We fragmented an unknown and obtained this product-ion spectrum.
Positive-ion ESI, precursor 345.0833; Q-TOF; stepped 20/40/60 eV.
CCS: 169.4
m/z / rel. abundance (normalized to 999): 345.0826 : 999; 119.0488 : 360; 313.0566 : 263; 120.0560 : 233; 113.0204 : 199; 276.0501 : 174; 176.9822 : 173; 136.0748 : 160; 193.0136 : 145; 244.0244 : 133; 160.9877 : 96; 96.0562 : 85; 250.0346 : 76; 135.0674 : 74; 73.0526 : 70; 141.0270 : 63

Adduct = [M+H]+
Formula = C13H14F2N4O3S
Smiles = COC1CC(c2ncn[nH]2)N(S(=O)(=O)c2cccc(F)c2F)C1
Name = 5-[(2S,4R)-1-(2,3-difluorobenzenesulfonyl)-4-methoxypyrrolidin-2-yl]-1H-1,2,4-triazole
